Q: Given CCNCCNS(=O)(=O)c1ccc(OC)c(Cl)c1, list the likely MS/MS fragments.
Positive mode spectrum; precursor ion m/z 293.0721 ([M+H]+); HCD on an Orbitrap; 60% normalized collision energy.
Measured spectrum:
masses = [169.0164, 159.0207, 157.0050, 125.9865, 95.0489, 77.0383, 72.0805, 44.0494]
heights = [23, 22, 27, 36, 38, 25, 71, 100]
label = ["", "", "", "C6H3ClO+", "", "C6H5+", "C4H10N+", "C2H6N+"]
